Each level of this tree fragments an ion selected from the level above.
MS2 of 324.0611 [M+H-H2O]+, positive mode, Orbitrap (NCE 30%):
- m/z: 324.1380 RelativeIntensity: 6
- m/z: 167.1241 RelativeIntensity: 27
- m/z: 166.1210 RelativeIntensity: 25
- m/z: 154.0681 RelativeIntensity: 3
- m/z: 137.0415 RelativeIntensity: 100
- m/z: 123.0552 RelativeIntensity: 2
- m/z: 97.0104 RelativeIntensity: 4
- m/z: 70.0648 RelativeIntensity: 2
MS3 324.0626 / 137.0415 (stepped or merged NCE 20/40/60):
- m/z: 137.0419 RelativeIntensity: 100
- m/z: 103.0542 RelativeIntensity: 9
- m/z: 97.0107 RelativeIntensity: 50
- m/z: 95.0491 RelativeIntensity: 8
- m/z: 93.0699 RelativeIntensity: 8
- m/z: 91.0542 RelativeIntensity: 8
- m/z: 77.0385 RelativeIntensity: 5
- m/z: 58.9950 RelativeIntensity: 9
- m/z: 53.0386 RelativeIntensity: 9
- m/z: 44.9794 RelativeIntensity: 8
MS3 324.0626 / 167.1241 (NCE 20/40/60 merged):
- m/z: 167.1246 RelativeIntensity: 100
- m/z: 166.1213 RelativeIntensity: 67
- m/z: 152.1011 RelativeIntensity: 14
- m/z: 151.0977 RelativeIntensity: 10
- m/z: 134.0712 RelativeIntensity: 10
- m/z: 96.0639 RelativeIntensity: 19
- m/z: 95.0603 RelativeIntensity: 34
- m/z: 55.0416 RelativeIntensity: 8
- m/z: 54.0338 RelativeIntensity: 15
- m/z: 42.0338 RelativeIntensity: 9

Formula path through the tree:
C16H16ClFNOS+, minus C8H7ClFNO gives C8H9S+
Q: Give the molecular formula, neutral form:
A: C16H17ClFNO2S
Q: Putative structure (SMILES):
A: CC(O)(CNC(=O)Cc1c(F)cccc1Cl)Cc1ccsc1
